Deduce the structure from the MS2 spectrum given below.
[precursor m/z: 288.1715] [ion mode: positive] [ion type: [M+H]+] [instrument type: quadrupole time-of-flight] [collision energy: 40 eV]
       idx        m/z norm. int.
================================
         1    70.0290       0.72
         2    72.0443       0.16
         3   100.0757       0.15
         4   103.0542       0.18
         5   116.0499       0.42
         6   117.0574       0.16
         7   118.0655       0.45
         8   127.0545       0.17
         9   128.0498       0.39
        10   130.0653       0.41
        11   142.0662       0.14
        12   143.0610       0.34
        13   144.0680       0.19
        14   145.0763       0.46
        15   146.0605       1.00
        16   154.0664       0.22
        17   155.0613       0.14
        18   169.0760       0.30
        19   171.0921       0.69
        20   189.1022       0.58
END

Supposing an [M+H]+ ion, M works out to 288.1715 - 1.0073 = 287.1642 Da.
Considering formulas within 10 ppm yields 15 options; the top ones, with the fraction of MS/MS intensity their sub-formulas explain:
C7H23FN7O2P +2.6 ppm, 70%
C16H21N3O2 +2.9 ppm, 100%
C9H18FN9O +8.3 ppm, 59%
C11H19F2N7 -9.7 ppm, 41%
Fragment-based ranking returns C16H21N3O2; error = +2.9 ppm, RDBE = 8.
Assign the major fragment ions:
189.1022 C11H13N2O+, loss of C5H9NO
171.0921 C11H11N2+, loss of C5H11NO2
146.0605 C9H8NO+, loss of C7H14N2O
145.0763 C9H9N2+, loss of C7H13NO2
70.0290 C3H4NO+, loss of C13H18N2O
Substructure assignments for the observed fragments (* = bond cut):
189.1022 *N1CCOC(c2cccc(C#N)c2)C1
All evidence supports C16H21N3O2 with the connectivity CC(C)N(C)C(=O)N1CCOC(c2cccc(C#N)c2)C1.
